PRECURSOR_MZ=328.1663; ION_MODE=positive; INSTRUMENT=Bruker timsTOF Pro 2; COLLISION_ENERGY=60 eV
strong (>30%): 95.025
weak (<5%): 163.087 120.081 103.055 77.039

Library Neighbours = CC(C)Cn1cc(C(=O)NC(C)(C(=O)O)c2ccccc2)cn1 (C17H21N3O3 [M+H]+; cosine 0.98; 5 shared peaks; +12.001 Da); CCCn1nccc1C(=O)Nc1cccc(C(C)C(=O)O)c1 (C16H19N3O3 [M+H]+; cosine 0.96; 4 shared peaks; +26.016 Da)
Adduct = [M+H]+
Formula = C18H21N3O3
Fragments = 95.025 C4H3N2O+
Diagnostic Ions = 120.081 = phenylalanine immonium
Rdbe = 10
Smiles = O=C(NC(Cc1ccccc1)C(=O)O)c1ccn(C2CCCC2)n1
